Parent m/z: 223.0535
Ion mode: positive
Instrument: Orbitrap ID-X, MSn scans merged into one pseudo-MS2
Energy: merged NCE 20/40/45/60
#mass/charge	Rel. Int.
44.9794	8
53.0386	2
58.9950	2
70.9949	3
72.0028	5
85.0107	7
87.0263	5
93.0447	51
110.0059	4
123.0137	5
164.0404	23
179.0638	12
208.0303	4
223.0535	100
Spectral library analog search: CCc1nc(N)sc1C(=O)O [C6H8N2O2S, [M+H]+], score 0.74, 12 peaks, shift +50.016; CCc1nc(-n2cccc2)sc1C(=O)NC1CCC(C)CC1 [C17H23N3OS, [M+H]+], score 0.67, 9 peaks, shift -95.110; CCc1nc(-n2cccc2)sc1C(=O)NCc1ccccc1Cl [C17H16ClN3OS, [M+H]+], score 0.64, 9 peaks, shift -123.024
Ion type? [M+H]+
Formula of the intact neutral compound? C10H10N2O2S
Which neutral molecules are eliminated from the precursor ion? CO2 (carbon dioxide) to 179.0638
Functional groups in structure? carboxylic acid; thiazole
Tentative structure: CCc1nc(-n2cccc2)sc1C(=O)O
